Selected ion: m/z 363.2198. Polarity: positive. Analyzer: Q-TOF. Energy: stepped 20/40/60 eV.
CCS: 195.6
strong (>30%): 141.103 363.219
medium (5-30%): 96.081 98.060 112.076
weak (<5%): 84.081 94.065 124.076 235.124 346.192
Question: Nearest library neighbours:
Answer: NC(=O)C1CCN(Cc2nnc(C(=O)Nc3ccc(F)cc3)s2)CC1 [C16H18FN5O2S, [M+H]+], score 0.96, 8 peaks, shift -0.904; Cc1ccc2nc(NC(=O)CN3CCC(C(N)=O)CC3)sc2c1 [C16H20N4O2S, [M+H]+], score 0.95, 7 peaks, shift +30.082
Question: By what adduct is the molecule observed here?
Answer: [M+H]+
Question: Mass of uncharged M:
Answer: 362.2118
Question: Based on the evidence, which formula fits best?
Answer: C19H27FN4O2
Question: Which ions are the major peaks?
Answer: 141.103 C7H13N2O+, 98.060 C5H8NO+, 96.081 C6H10N+
Question: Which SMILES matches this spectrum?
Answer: NC(=O)C1CCN(CCC(=O)N2CCN(c3ccc(F)cc3)CC2)CC1
Question: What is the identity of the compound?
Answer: 1-{3-[4-(4-fluorophenyl)piperazin-1-yl]-3-oxopropyl}piperidine-4-carboxamide
